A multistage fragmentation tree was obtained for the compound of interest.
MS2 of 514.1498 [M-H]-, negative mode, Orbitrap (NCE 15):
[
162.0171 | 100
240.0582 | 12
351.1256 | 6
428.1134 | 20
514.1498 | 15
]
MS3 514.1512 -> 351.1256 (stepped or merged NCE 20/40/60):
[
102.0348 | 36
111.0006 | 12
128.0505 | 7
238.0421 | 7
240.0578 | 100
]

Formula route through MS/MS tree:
C27H24ClF3N3O2- -(C6H4F3NO)-> C21H20ClN2O-
FORMULA: C27H25ClF3N3O2
CLASS: Stilbenes
SMILES: CC(NC(=O)C(C)(C)Oc1ccc(C(F)(F)F)cn1)C(Cc1ccc(Cl)cc1)c1cccc(C#N)c1
